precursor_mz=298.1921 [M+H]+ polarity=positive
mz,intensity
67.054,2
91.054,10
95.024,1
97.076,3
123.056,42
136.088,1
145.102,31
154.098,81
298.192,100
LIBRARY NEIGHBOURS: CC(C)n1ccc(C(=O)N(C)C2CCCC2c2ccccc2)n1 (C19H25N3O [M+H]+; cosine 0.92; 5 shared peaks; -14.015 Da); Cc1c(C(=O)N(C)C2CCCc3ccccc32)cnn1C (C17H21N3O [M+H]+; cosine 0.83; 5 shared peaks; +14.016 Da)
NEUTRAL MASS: 297.1841
FORMULA: C18H23N3O
FRAGMENTS: 154.098 C7H12N3O+, 145.102 C11H13+, 123.056 C6H7N2O+
SMILES: CCn1cc(C(=O)N(C)C2CCCC2c2ccccc2)cn1
INSTRUMENT: Bruker timsTOF Pro 2
COLLISION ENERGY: 20 eV
CCS: 169.1
